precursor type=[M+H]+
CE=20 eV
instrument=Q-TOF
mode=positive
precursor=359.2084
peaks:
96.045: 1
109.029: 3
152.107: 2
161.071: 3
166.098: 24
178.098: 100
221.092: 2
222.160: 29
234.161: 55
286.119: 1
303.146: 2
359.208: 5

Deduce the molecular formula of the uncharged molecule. C19H26N4O3
Fragmentation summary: 234.161 C13H20N3O+, 222.160 C12H20N3O+, 178.098 C9H12N3O+
What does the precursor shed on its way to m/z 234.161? C6H7NO2
Sum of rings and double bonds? 9
Report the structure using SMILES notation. Cc1cc(C(=O)NCC2CC(=O)N(C(C)(C)C)C2c2cnn(C)c2)co1
Name: N-{[(2R,3S)-1-tert-butyl-2-(1-methyl-1H-pyrazol-4-yl)-5-oxopyrrolidin-3-yl]methyl}-5-methylfuran-3-carboxamide
